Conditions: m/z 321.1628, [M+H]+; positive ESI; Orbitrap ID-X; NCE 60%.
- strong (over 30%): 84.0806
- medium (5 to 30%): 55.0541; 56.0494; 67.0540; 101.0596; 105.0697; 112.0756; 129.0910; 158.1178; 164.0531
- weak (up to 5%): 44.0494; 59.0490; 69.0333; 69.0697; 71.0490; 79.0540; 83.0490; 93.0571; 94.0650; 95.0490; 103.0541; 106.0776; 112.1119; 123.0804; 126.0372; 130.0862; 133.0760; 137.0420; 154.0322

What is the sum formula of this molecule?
C17H24N2O2S
Which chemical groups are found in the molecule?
ester, aniline nitrogen, benzene ring, piperidine
Annotation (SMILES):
CCOC(=O)C1CCCN(C(=S)Nc2cc(C)cc(C)c2)C1
